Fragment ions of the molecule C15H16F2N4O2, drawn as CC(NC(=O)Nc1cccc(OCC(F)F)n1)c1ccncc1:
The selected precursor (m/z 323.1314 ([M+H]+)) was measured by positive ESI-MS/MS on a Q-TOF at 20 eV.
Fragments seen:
large, above 30% of base peak: 149.0718 175.0685 [C7H9F2N2O+] 323.1316 [C15H17F2N4O2+]
medium, 5-30%: 106.0658 123.0925
small, below 5%: 201.0471 [C8H7F2N2O2+] 218.0737 [C8H10F2N3O2+]
CCS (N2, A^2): 174.8
